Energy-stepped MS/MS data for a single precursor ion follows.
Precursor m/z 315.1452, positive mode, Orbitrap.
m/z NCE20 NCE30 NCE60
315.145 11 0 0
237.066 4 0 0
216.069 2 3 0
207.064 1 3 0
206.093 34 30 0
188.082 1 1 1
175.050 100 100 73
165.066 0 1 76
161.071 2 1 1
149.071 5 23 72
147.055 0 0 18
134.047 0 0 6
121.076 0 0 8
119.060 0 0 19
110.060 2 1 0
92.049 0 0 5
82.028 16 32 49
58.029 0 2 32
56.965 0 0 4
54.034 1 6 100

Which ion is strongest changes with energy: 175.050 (C9H7N2O2+) at the low end, 54.034 (C3H4N+) at the high end.
adduct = [M+H]+
formula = C16H18N4O3
smiles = C(=O)(c1ccc2[nH]c(=O)n(C)c2c1)N(C)Cc1conc1CC
